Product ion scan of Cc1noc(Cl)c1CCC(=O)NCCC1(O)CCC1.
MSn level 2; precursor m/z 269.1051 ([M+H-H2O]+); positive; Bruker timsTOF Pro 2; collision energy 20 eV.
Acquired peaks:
- over 30%: 269.106 [C13H18ClN2O2+] / 172.016 [C7H7ClNO2+] / 189.043 [C7H10ClN2O2+] / 81.070 [C6H9+]
- 5 to 30%: 98.097 [C6H12N+] / 201.043 [C8H10ClN2O2+] / 153.066 [C7H9N2O2+] / 111.056 / 79.054 [C6H7+]
- up to 5%: 130.005 [C5H5ClNO+] / 233.129 [C13H17N2O2+] / 125.071 [C6H9N2O+] / 203.037
CCS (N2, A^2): 156.1
